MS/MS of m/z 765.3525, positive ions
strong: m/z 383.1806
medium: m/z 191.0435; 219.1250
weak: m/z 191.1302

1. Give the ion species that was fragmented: [2M+H]+
2. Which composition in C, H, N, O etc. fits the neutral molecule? C17H21F3N6O
3. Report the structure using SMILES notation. n1cc(C(=O)N2CCC(c3nncn3C3CC3)CC2)cn1CCC(F)(F)F
4. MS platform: Bruker timsTOF Pro 2
5. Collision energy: stepped 20/40/60 eV
6. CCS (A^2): 260.3
